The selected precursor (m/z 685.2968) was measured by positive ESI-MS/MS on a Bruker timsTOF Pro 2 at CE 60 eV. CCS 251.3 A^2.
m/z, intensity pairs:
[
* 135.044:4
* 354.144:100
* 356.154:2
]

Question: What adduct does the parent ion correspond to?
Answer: [2M+Na]+
Question: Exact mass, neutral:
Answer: 331.1532
Question: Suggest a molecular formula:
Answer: C17H21N3O4
Question: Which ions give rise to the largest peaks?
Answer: 135.044 C8H7O2+
Question: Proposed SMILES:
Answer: CCCc1noc(CCCC(=O)NCc2ccc3c(c2)OCO3)n1
Question: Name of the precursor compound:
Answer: N-[(1,3-dioxaindan-5-yl)methyl]-4-(3-propyl-1,2,4-oxadiazol-5-yl)butanamide
